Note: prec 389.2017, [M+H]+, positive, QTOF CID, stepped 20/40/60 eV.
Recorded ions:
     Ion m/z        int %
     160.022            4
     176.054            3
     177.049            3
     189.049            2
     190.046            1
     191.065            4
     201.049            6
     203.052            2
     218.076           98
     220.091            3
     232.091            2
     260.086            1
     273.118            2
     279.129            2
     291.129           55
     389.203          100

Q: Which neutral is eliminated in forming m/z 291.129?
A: C6H10O
Q: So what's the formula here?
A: C20H28N4O2S
Q: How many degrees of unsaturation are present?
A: 9
Q: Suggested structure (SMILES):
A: Nc1nc(CN2CCOC3(CCOCC3)CC2)nc2sc3c(c12)CCCC3
